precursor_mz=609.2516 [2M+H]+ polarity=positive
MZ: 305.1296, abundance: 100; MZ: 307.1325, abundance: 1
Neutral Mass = 304.1223
Formula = C16H17FN2O3
Fragments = 305.1296 C16H18FN2O3+
Rdbe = 9
Instrument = Bruker timsTOF Pro 2
Collision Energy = 40 eV
Ccs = 248.4
